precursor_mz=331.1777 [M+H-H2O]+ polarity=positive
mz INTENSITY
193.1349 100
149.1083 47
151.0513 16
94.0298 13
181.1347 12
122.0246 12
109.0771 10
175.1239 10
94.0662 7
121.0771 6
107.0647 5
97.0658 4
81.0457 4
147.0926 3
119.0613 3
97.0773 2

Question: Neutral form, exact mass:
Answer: 348.1798
Question: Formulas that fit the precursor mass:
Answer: C18H20N8 (-0.3 ppm), C12H27F3N4O2S (+0.9 ppm), C17H24N4O4 (+3.5 ppm), C12H22F2N8O2 (-6.9 ppm), C16H27F2N2O2P (+9.1 ppm); 40 CHNOPSFCl formulas within 10 ppm
Question: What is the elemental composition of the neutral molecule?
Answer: C17H24N4O4
Question: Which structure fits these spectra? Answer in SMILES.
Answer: Cn1ncc(C(=O)O)c1C(=O)N1CCCC(C(=O)N2CCCCC2)C1
Question: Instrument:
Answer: Bruker timsTOF Pro 2
Question: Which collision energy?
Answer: stepped 20/40/60 eV
Question: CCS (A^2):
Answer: 179.7
